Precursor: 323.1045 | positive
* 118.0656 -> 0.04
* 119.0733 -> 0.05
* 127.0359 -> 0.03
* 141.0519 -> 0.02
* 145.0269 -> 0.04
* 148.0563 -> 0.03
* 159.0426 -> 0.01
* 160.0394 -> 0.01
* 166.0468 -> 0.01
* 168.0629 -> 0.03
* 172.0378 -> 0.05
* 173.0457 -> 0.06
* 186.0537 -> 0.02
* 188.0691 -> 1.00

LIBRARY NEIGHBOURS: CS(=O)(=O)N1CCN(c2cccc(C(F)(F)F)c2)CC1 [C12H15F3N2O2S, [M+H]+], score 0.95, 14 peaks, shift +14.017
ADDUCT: [M+H]+
NEUTRAL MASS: 322.0963
CANDIDATE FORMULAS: C13H17F3N2O2S (+2.9 ppm), C16H16F2N2OS (+6.5 ppm), C8H15F5N6S (-8.3 ppm); 70 CHNOPSFCl formulas within 10 ppm
FORMULA: C13H17F3N2O2S
GROUPS: aniline nitrogen; sulfonamide; benzene ring; piperazine; trifluoromethyl
SMILES: CCS(=O)(=O)N1CCN(c2cccc(C(F)(F)F)c2)CC1
INSTRUMENT: Bruker timsTOF Pro 2
COLLISION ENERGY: 60 eV
CCS: 167.2
